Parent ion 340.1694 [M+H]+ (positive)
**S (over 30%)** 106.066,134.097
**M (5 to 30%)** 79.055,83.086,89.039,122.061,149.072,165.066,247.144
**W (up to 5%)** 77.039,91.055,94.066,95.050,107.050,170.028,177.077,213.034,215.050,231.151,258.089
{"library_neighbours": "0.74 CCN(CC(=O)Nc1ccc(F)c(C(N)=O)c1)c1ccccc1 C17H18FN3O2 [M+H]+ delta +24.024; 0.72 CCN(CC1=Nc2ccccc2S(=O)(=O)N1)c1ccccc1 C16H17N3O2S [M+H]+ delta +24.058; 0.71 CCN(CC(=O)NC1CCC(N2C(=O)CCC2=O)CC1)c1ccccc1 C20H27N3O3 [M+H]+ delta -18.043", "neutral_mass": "339.1617", "formula": "C16H25N3O3S", "precursor_ion": "C16H26N3O3S+", "diagnostic_ions": "91.055 = benzyl/tropylium, 77.039 = phenyl", "groups": "sulfonamide, urea, benzene ring", "smiles": "CN(C)S(=O)(=O)c1ccc(CNC(=O)NC2CCCCC2)cc1", "instrument": "Bruker timsTOF Pro 2", "collision_energy": "40 eV", "ccs": "183.4"}
